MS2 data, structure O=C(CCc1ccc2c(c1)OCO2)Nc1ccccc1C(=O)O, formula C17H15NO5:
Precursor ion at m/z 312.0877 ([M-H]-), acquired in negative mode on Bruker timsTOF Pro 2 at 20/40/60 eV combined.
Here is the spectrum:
# BIG PEAKS (30-100%)
92.051 [C6H6N-] 136.040 [C7H6NO2-] 268.099 [C16H14NO3-] 312.089 [C17H14NO5-]
# MID-SIZE PEAKS (5-30%)
119.050 [C8H7O-] 147.045 [C9H7O2-] 175.040 [C10H7O3-]
# SMALL PEAKS (0-5%)
117.034 [C8H5O-]
Collision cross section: 171.9
